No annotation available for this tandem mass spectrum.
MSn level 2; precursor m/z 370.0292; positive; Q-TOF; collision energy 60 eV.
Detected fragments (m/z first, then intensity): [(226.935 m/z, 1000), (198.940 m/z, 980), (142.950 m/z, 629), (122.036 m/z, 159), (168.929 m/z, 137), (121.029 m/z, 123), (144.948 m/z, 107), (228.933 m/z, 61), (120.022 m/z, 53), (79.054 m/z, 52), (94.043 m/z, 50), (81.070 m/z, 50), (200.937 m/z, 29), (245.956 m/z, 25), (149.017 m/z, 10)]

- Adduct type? [M+H]+
- What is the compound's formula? C15H16BrNO5
- Any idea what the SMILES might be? O=C(NC1CCC(C(=O)O)CC1)c1cc2c(cc1Br)OCO2
